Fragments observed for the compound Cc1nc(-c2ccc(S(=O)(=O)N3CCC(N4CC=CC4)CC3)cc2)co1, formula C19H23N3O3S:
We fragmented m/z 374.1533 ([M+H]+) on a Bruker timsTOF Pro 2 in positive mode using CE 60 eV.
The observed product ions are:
mz,intensity,formula
89.0386,19,C7H5+
103.0544,3,C8H7+
116.0497,5,C8H6N+
117.0338,9,
130.0653,3,C9H8N+
146.0606,9,C9H8NO+
158.0608,100,C10H8NO+
174.0552,5,
186.0667,2,
